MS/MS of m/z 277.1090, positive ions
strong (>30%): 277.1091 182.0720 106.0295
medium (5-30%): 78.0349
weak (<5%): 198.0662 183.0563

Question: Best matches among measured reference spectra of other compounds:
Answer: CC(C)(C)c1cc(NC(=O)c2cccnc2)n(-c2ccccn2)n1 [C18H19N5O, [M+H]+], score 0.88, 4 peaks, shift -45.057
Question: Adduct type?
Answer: [M+H]+
Question: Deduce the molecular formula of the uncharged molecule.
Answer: C16H12N4O
Question: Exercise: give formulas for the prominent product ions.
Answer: 182.0720 C11H8N3+; 106.0295 C6H4NO+; 78.0349 C5H4N+
Question: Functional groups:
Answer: amide, pyridine
Question: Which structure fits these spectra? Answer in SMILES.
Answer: c1(C(=O)N(c2ccccn2)c2ccccn2)cccnc1
Question: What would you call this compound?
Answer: N,N-bis(pyridin-2-yl)pyridine-3-carboxamide
Question: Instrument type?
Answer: Bruker timsTOF Pro 2
Question: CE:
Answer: 20 eV
Question: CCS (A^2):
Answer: 159.2
